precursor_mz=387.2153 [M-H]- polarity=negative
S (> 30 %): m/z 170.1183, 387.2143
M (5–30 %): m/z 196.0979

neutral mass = 388.2223
candidate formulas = C27H32S (+0.3 ppm), C19H28N6O3 (+0.7 ppm), C12H34ClN8O2P (-1.3 ppm), C16H32ClF3N4O (+2.3 ppm); 64 CHNOPSFCl formulas within 10 ppm
formula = C19H28N6O3
precursor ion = C19H27N6O3-
fragments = 196.0979 C10H14NO3-, 170.1183 C9H16NO2-
smiles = CC(NC(=O)NC(c1nccn1C)c1nccn1C)C1CC(C(=O)O)C1(C)C
instrument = Bruker timsTOF Pro 2
collision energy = 20 eV
ccs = 193.1
